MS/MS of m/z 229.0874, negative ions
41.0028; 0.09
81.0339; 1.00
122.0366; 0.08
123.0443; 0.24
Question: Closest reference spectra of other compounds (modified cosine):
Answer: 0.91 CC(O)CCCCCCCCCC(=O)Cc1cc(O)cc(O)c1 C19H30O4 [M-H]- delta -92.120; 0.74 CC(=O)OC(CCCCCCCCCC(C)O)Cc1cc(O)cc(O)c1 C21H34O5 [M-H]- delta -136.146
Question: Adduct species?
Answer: [M-H]-
Question: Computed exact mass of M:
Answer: 230.0943
Question: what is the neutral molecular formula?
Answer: C14H14O3
Question: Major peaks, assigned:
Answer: 122.0366 C7H6O2-
Question: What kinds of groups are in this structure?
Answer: phenol; benzene ring
Question: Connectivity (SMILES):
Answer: Oc1ccc(CCc2cc(O)cc(O)c2)cc1
Question: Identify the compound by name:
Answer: Dihydroresveratrol
Question: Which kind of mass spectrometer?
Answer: Orbitrap ID-X
Question: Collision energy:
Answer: NCE 60%
